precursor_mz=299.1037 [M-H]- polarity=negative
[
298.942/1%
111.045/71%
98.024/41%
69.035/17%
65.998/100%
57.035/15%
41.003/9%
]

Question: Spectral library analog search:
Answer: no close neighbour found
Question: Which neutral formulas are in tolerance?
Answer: C16H16N2O4 (-0.1 ppm), C8H18ClFN6O3 (-1.1 ppm), C12H20F3O3P (+2.5 ppm), C17H17FN2S (+4.4 ppm); 21 CHNOPSFCl formulas within 5 ppm
Question: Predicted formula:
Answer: C16H16N2O4
Question: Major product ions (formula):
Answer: 111.045 C6H7O2-, 98.024 C4H4NO2-, 65.998 C3NO-
Question: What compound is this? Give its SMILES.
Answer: COC(=O)C1=C(N)OC2=C(C(=O)CCC2)C1c1cccnc1
Question: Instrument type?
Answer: Orbitrap ID-X, MSn scans merged into one pseudo-MS2
Question: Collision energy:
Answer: stepped or merged NCE 15/20/40/60
